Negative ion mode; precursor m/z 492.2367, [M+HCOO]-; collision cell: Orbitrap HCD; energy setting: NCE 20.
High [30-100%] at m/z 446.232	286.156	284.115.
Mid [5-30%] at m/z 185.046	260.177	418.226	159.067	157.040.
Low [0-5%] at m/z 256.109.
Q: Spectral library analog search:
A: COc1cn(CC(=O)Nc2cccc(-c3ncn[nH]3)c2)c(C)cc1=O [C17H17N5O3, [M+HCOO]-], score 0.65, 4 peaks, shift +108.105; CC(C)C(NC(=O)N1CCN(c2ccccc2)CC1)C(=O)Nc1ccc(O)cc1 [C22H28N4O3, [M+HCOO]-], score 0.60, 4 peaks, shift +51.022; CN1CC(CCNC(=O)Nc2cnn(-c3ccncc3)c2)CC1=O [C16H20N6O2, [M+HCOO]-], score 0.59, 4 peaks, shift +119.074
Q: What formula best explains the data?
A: C24H29N7O2
Q: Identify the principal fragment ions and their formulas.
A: 446.232 C24H28N7O2-; 286.156 C16H20N3O2-; 284.115 C14H14N5O2-
Q: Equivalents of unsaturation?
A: 14
Q: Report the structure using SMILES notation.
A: CCCC(NC(=O)Cc1ccc(-n2cnnn2)cc1)C(=O)Nc1cccc(N2CCCC2)c1
